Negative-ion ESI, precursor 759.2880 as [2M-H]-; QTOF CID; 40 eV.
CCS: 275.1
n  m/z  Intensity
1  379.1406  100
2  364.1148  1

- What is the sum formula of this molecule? C20H20N4O4
- Any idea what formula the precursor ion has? C40H39N8O8-
